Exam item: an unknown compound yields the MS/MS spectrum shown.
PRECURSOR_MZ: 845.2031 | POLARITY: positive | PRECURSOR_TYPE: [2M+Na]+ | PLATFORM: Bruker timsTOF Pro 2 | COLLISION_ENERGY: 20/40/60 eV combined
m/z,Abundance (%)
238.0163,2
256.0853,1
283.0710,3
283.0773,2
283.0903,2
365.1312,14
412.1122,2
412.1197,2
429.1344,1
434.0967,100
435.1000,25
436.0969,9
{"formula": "C18H19F2N3O4S", "smiles": "CCN(CC(=O)Nc1c(F)cccc1F)C(=O)c1cccc(NS(C)(=O)=O)c1", "name": "N-(2,6-difluorophenyl)-2-[N-ethyl-1-(3-methanesulfonamidophenyl)formamido]acetamide"}
